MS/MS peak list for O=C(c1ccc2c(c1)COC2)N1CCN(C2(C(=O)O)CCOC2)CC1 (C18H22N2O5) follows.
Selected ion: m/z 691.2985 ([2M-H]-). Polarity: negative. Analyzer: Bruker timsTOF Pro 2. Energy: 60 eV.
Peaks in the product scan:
productMz=345.146 i=95 assignment=C18H21N2O5-
productMz=301.156 i=3 assignment=C17H21N2O3-
productMz=283.146 i=35 assignment=C17H19N2O2-
productMz=271.146 i=100 assignment=C16H19N2O2-
productMz=231.114 i=5 assignment=C13H15N2O2-
productMz=216.103 i=3 assignment=C13H14NO2-
productMz=202.087 i=3 assignment=C12H12NO2-
productMz=188.071 i=7 assignment=C11H10NO2-
productMz=94.066 i=3 assignment=C6H8N-
productMz=82.067 i=10 assignment=C5H8N-
